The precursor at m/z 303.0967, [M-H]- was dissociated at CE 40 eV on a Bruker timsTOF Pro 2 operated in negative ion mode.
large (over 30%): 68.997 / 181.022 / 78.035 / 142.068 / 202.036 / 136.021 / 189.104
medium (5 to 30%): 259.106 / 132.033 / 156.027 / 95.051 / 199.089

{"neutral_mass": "304.1035", "precursor_ion": "C13H14F3N2O3-", "fragments": "202.036 C8H5F3N2O-; 181.022 C8H3F2N2O-; 142.068 C7H9FNO-; 78.035 C5H4N-; 68.997 CF3-", "formula": "C13H15F3N2O3", "rdbe": "6", "smiles": "CCC(C)C(NC(=O)c1ccnc(C(=O)O)c1)C(F)(F)F"}
